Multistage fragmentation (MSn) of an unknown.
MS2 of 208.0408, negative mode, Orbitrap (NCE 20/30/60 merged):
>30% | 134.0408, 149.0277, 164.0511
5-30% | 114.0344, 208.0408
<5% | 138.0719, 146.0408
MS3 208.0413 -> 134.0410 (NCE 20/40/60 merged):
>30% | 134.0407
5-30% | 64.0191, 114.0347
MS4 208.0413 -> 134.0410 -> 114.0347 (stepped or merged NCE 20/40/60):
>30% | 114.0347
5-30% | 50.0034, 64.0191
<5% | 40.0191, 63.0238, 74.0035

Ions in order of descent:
C10H7FNO3- -(C2H2O3)-> C8H5FN- -(FH)-> C8H4N-
Adduct	[M-H]-
Formula	C10H8FNO3
Smiles	O=C(O)CN1C(=O)Cc2cc(F)ccc21
